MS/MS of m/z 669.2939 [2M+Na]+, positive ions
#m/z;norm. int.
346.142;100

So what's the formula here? C20H21NO3. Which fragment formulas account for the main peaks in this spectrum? 346.142 C20H21NNaO3+. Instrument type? Bruker timsTOF Pro 2. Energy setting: 40 eV. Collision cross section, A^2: 253.6.
